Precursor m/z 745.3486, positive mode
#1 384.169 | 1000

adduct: [2M+Na]+
neutral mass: 361.1790
formula: C22H23N3O2
instrument: Bruker timsTOF Pro 2
collision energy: 40 eV
ccs: 269.9
